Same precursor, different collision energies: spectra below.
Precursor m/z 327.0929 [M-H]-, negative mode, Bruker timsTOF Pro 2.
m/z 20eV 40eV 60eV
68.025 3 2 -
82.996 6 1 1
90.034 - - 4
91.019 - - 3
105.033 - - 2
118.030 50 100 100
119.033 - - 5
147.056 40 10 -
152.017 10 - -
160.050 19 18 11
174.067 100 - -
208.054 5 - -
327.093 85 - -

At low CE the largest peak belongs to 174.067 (C9H8N3O-); by high CE, 118.030 (C7H4NO-) is largest.
Q: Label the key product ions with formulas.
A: 174.067 C9H8N3O-; 160.050 C8H6N3O-; 118.030 C7H4NO-
Q: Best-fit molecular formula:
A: C16H16N4O2S
Q: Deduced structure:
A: CC(NC(=O)COc1ccccc1-c1nnc[nH]1)c1cccs1
Q: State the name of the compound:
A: N-[1-(thiophen-2-yl)ethyl]-2-[2-(4H-1,2,4-triazol-3-yl)phenoxy]acetamide
